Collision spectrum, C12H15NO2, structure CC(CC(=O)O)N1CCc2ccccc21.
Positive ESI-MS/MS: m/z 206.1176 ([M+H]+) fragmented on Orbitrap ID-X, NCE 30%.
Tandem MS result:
strong (>30%): 146.096 [C10H12N+]
medium (5-30%): 119.073 [C8H9N+] 120.080 [C8H10N+]
weak (<5%): 206.118 [C12H16NO2+]
